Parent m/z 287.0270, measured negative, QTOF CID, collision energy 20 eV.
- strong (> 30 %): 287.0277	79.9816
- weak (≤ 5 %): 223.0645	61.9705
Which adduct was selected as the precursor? [M-H]-. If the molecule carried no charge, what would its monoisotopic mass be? 288.0335. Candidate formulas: C11H13ClN2O3S (+2.6 ppm), C9H15ClFO5P (+4.5 ppm), C17H8N2OS (-5.1 ppm); 59 CHNOPSFCl formulas within 10 ppm. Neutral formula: C11H13ClN2O3S. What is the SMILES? c1cc(C(=O)N2CCC(S(N)(=O)=O)C2)ccc1Cl.
